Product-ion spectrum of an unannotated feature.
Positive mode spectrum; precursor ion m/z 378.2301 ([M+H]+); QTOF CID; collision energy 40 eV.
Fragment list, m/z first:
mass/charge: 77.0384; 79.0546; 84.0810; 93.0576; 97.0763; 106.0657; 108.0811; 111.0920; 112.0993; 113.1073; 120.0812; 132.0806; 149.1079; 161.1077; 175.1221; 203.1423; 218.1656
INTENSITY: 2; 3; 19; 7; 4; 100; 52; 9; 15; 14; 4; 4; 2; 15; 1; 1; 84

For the [M+H]+ case the neutral comes to 378.2301 - 1.0073 = 377.2228 Da.
Candidates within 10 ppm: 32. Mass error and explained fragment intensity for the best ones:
C19H28FN5O2 +0.3 ppm, 100%
C20H32N3O2P -1.0 ppm, 100%
C22H27N5O +3.3 ppm, 100%
C17H27F4N5 +6.8 ppm, 100%
C14H26F3N9 -9.3 ppm, 100%
Although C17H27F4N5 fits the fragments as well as C22H27N5O does, the formula is C22H27N5O (+3.3 ppm, RDBE 12).
Product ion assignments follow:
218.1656 C13H20N3+, loss of C9H8N2O
161.1077 C10H13N2+, loss of C12H15N3O
113.1073 C6H13N2+, loss of C16H15N3O
112.0993 C6H12N2+, loss of C16H16N3O
111.0920 C6H11N2+, loss of C16H17N3O
108.0811 C7H10N+, loss of C15H18N4O
106.0657 C7H8N+, loss of C15H20N4O
93.0576 C6H7N+, loss of C16H21N4O
84.0810 C5H10N+, loss of C17H18N4O
Assigned: 1-{1-[3-(4-methylphenyl)-1,2,4-oxadiazol-5-yl]ethyl}-4-[(2-methylpyridin-3-yl)methyl]piperazine / C22H27N5O / Cc1ccc(-c2noc(C(C)N3CCN(Cc4cccnc4C)CC3)n2)cc1
